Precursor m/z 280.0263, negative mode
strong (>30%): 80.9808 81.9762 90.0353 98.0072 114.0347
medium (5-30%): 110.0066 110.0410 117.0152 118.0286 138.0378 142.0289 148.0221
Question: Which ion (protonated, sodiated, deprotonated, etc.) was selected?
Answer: [M-H]-
Question: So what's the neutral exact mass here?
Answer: 281.0333
Question: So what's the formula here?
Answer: C10H10F3NO3S
Question: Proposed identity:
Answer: 5-(4,4,4-trifluoro-3-methylbutanamido)thiophene-3-carboxylic acid
Question: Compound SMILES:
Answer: CC(CC(=O)Nc1cc(C(=O)O)cs1)C(F)(F)F
Question: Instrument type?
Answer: Bruker timsTOF Pro 2
Question: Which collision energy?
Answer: 60 eV
Question: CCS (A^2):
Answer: 154.7
